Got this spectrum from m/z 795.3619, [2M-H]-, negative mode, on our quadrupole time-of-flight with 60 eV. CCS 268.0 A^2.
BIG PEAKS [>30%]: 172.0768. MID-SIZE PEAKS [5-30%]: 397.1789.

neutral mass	398.1842
formula	C22H26N2O5
smiles	CCc1ccc(-c2cc(C(=O)N3CC4(CCOCC4)CC3CC(=O)O)no2)cc1
